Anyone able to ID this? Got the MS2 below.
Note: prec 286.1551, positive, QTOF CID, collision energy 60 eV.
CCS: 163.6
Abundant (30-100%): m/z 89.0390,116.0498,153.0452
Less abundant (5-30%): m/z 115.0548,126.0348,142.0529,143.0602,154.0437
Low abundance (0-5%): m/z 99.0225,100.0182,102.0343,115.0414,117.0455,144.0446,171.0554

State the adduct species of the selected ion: [M+H]+. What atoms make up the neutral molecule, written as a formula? C16H19N3O2. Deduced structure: O1CCCN(C(=O)c2ccccc2-c2cn[nH]c2)CC1C.
